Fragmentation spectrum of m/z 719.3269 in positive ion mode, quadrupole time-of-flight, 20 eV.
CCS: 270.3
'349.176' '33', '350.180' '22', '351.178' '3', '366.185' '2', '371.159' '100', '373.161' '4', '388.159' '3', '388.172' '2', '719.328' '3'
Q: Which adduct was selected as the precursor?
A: [2M+Na]+
Q: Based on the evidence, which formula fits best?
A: C18H24N2O5
Q: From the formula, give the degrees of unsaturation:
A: 8
